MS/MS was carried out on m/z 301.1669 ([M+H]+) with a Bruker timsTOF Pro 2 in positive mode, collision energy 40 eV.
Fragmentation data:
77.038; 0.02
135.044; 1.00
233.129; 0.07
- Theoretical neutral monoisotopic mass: 300.1586
- What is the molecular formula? C16H20N4O2
- Fragmentation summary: 233.129 C13H17N2O2+, 135.044 C8H7O2+
- Are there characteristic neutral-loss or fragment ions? 135.044 = methylenedioxybenzyl or methoxybenzoyl
- Identify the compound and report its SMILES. c1cnc(C2CN(C(=O)c3ccccc3OC)CCN2C)[nH]1
